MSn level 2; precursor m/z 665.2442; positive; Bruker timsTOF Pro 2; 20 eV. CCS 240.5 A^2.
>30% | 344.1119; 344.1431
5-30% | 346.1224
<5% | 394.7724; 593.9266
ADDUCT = [2M+Na]+
FORMULA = C14H19N5O2S
